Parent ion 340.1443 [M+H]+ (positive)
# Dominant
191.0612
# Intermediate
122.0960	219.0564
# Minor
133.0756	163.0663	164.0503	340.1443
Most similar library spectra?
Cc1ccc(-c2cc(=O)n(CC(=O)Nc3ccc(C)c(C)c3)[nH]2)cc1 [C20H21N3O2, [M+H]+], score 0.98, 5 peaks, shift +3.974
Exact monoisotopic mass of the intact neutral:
339.1383
From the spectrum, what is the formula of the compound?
C19H18FN3O2
Structure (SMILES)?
Cc1ccc(C)c(NC(=O)Cn2[nH]c(-c3ccc(F)cc3)cc2=O)c1
What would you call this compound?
N-(2,5-DIMETHYLPHENYL)-2-[3-(4-FLUOROPHENYL)-5-OXO-2,5-DIHYDRO-1H-PYRAZOL-1-YL]ACETAMIDE
Instrument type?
Orbitrap ID-X
Energy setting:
30% (normalized)
